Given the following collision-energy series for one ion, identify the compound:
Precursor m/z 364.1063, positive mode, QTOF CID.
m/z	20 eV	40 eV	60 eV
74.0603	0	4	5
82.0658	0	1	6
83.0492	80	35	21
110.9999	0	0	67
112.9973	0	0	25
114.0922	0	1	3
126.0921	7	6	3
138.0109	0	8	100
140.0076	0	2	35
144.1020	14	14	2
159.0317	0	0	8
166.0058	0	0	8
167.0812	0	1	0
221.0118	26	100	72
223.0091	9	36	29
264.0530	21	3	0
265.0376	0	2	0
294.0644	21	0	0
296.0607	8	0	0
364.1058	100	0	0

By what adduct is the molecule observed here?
[M+H]+
Main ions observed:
294.0644 C13H13ClN3O3+, 264.0530 C12H11ClN3O2+, 221.0118 C10H6ClN2O2+, 144.1020 C7H14NO2+, 110.9999 C6H4Cl+, 83.0492 C5H7O+
Which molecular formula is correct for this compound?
C17H18ClN3O4
In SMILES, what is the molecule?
O=C(c1nn(-c2ccc(Cl)cc2)cc1O)N1CCOC2(CCOC2)C1
Proposed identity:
1-(4-chlorophenyl)-3-{2,6-dioxa-9-azaspiro[4.5]decane-9-carbonyl}-1H-pyrazol-4-ol
